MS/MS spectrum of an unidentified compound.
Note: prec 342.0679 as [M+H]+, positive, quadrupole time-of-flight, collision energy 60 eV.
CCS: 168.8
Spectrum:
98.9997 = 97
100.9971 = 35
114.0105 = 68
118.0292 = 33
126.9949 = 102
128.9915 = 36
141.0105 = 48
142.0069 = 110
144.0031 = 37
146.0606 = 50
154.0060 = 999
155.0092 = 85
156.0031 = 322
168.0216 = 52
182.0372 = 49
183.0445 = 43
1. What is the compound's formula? C14H16ClN3O3S
2. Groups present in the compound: aniline nitrogen; sulfonamide; benzene ring; imidazole; aryl chloride
3. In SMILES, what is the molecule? c1ccc(Cl)c2c1N(S(=O)(=O)c1cn(C)c(C)n1)CC(C)O2
